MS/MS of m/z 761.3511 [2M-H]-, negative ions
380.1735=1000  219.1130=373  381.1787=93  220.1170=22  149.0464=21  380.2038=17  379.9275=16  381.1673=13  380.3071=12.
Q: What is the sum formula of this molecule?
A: C20H23N5O3
Q: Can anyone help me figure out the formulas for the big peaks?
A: 380.1735 C20H22N5O3-; 219.1130 C12H15N2O2-
Q: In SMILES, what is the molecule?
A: COc1ccc(C(=O)N2CCN(C(=O)Nc3cnc(C4CC4)nc3)CC2)cc1
Q: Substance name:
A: N-(2-cyclopropylpyrimidin-5-yl)-4-(4-methoxybenzoyl)piperazine-1-carboxamide
Q: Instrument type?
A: Bruker timsTOF Pro 2
Q: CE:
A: stepped 20/40/60 eV
Q: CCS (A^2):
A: 283.6
